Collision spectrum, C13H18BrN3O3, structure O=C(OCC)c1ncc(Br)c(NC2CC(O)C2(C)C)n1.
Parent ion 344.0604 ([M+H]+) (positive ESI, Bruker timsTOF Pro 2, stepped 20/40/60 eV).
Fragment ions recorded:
81.0708 9
144.9403 13
171.9510 69
173.9666 12
189.9616 3
197.9662 8
199.9461 15
217.9567 8
245.9877 24
270.0241 14
272.0401 10
344.0606 100
CCS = 170.5
